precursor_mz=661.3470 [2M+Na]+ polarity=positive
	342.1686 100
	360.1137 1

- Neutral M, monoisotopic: 319.1784
- Formula: C18H25NO4
- Interpreted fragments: 342.1686 C18H25NNaO4+
- What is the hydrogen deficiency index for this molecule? 7
- Instrument: Bruker timsTOF Pro 2
- Energy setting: 20 eV
- Collision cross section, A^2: 252.7
